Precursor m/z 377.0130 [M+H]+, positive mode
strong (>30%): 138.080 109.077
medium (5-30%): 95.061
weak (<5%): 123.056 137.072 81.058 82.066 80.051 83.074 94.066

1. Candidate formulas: C12H12F4O5S2 (-1.3 ppm), C14H14Cl2N2O4S (+1.6 ppm), C20H9ClN2O2S (-4.3 ppm), C15H12ClF3N2S2 (-6.7 ppm); 200 CHNOPSFCl formulas within 10 ppm
2. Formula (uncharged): C14H14Cl2N2O4S
3. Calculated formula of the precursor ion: C14H15Cl2N2O4S+
4. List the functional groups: methoxy; sulfonamide; benzene ring; pyridine; aryl chloride
5. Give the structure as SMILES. COc1cc(Cl)c(S(=O)(=O)Nc2c(C)ccn(C)c2=O)cc1Cl
6. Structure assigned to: 2,5-dichloro-N-(1,4-dimethyl-2-oxo-1,2-dihydropyridin-3-yl)-4-methoxybenzene-1-sulfonamide
7. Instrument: Bruker timsTOF Pro 2
8. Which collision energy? 60 eV
9. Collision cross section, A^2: 176.9
